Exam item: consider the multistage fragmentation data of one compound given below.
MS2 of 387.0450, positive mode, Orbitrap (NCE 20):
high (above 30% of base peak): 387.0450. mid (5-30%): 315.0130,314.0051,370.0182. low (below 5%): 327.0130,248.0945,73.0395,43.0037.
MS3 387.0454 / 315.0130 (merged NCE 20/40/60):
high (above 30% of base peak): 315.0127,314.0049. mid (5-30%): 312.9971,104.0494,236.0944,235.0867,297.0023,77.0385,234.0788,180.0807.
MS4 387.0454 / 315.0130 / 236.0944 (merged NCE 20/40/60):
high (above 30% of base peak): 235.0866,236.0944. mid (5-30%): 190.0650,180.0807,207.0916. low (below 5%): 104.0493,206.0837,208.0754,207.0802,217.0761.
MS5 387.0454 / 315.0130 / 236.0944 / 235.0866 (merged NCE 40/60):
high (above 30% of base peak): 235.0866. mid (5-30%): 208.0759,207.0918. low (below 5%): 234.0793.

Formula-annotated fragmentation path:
C17H16BrN4O2+, minus C2H4N2O gives C15H12BrN2O+, minus Br gives C15H12N2O+, minus H gives C15H11N2O+
ADDUCT	[M+H]+
FORMULA	C17H15BrN4O2
SMILES	NNC(=O)COc1ccc(Br)cc1-c1ccnn1-c1ccccc1
